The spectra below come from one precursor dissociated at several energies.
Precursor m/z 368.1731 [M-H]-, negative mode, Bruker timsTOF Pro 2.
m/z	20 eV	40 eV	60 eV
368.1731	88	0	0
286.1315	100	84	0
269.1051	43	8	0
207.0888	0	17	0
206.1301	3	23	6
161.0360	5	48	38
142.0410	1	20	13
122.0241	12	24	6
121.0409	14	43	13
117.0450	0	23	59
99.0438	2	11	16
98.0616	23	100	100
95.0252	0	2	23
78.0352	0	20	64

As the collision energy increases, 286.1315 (C14H16N5O2-) gives way to 98.0616 (C5H8NO-) as the dominant ion.
What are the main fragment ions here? 286.1315 C14H16N5O2-, 207.0888 C9H11N4O2-, 206.1301 C11H16N3O-, 161.0360 C8H5N2O2-, 142.0410 C8H4N3-, 122.0241 C6H4NO2-, 121.0409 C6H5N2O-, 117.0450 C7H5N2-
What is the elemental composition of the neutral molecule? C19H23N5O3
Annotated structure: O=C(NCC(=O)N1CCCCC1c1nnc(C2CCC2)o1)c1cccnc1
Putative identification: N-{2-[2-(5-cyclobutyl-1,3,4-oxadiazol-2-yl)piperidin-1-yl]-2-oxoethyl}pyridine-3-carboxamide
